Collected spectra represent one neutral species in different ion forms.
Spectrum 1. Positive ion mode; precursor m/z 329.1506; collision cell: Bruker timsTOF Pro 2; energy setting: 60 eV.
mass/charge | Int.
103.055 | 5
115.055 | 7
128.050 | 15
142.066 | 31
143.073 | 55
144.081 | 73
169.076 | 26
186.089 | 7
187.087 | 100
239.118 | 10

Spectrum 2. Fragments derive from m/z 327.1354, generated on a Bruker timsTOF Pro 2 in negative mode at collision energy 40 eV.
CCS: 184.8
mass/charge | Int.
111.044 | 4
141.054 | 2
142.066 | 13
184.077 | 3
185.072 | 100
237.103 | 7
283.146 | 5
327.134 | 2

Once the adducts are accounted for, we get 328.1433 from 329.1506 as [M+H]+, 328.1427 from 327.1354 as [M-H]-.
Proposed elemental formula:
C18H20N2O4
Give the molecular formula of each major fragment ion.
from the [M-H]- precursor, 283.146 C17H19N2O2-, 237.103 C15H13N2O-, 185.072 C11H9N2O-, 142.066 C10H8N-, 111.044 C6H7O2-
Tentative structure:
Cc1ccc2cc(C(=O)NC3(CC(=O)O)CCOCC3)ccc2n1
